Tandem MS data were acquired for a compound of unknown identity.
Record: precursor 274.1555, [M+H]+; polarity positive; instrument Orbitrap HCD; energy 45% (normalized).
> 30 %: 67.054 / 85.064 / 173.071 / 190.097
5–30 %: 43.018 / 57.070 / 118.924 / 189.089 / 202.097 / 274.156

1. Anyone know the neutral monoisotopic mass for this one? 273.1477
2. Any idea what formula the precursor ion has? C15H20N3O2+
3. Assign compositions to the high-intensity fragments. 190.097 C10H12N3O+, 173.071 C10H9N2O+, 85.064 C5H9O+, 67.054 C5H7+, 57.070 C4H9+
4. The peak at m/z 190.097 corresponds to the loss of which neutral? C5H8O
5. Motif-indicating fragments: 57.070 = butyl cation
6. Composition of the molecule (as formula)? C15H19N3O2
7. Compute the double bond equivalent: 8
8. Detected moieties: methoxy, aniline nitrogen, benzene ring
9. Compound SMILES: COc1ccc2nc(NCC3CCCO3)c(C)nc2c1
